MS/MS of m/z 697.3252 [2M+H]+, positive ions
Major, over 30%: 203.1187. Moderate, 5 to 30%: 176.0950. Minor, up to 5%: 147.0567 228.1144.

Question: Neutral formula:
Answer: C20H20N4O2
Question: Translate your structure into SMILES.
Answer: CC(=O)N1CCc2cc(NC(C)c3nnc(-c4ccccc4)o3)ccc21
Question: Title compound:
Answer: 1-(5-{[1-(5-phenyl-1,3,4-oxadiazol-2-yl)ethyl]amino}-2,3-dihydro-1H-indol-1-yl)ethan-1-one
Question: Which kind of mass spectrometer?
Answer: Bruker timsTOF Pro 2
Question: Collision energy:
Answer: 60 eV
Question: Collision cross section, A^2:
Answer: 263.5
